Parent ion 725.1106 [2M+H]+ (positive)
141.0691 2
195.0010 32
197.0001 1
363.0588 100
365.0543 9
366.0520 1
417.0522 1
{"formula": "C15H14N4O3S2", "smiles": "CS(=O)(=O)Nc1nnc(NC(=O)Cc2ccc3ccccc3c2)s1", "instrument": "Bruker timsTOF Pro 2", "collision_energy": "40 eV", "ccs": "246.8"}
